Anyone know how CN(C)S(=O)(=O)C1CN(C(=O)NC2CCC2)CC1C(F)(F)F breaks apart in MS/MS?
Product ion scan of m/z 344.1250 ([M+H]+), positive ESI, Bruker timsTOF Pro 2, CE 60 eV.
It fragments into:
82.066 2% / 89.020 5% / 91.036 19% / 98.040 62% / 109.027 10% / 116.031 5% / 118.047 11% / 136.037 7% / 138.053 100% / 166.084 4% / 202.015 12%
